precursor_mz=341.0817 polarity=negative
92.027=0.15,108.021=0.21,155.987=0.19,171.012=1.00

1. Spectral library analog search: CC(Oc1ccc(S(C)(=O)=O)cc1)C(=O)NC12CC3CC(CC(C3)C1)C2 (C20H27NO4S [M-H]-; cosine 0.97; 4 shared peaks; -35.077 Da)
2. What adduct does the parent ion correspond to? [M+HCOO]-
3. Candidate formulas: C12H14FN4O2P (-1.2 ppm), C13H16N2O4S (+1.4 ppm), C11H18FO6P (+3.4 ppm), C8H16F4N2O3S (+5.8 ppm); 50 CHNOPSFCl formulas within 10 ppm
4. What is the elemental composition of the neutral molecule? C13H16N2O4S
5. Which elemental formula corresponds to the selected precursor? C14H17N2O6S-
6. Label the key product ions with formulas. 171.012 C7H7O3S-; 155.987 C6H4O3S-; 92.027 C6H4O-
7. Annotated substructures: sulfone, urea, benzene ring, alkyne
8. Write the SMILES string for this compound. C#CCNC(=O)NCCOc1ccc(S(C)(=O)=O)cc1
9. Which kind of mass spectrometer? Bruker timsTOF Pro 2
10. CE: 20/40/60 eV combined
11. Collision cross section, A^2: 172.5
